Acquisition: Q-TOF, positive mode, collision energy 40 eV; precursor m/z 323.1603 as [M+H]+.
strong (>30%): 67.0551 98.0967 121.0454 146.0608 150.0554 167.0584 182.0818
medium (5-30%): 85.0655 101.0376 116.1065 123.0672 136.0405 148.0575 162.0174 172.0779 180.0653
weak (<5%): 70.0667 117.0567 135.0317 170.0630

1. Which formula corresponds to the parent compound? C16H22N2O5
2. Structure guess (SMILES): OCC1(N(C)C(=O)Nc2ccc(C(=O)OC)cc2OC)CCC1
3. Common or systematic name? methyl 4-({[1-(hydroxymethyl)cyclobutyl](methyl)carbamoyl}amino)-3-methoxybenzoate
